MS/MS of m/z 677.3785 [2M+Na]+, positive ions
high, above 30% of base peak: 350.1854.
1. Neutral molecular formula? C19H25N3O2
2. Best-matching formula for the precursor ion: C38H50N6NaO4+
3. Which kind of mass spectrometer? Bruker timsTOF Pro 2
4. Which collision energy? 20/40/60 eV combined
5. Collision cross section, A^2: 265.1
